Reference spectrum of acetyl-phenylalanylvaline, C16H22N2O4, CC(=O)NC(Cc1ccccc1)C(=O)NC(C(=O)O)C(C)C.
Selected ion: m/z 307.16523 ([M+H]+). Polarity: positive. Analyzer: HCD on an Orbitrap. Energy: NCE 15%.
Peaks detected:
72.08081 39 C4H10N+
118.08645 93 C5H12NO2+
120.08109 15 C8H10N+
162.09166 100 C10H12NO+
190.08676 65 C11H12NO2+
